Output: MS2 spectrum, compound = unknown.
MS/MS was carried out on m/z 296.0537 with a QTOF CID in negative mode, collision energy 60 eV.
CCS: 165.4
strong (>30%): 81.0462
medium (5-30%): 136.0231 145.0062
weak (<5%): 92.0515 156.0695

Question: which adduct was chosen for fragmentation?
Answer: [M-H]-
Question: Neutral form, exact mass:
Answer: 297.0606
Question: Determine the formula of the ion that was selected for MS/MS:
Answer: C12H14N3O2S2-
Question: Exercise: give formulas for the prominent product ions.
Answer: 145.0062 C4H5N2O2S-, 136.0231 C7H6NS-, 81.0462 C4H5N2-
Question: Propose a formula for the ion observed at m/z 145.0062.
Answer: C4H5N2O2S-
Question: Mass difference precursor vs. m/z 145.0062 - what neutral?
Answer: C8H9NS
Question: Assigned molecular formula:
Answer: C12H15N3O2S2
Question: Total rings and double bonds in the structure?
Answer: 7
Question: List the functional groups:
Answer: aniline nitrogen; sulfonamide; thioether; benzene ring; pyrazole
Question: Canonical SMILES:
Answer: CSCc1ccccc1NS(=O)(=O)c1cnn(C)c1
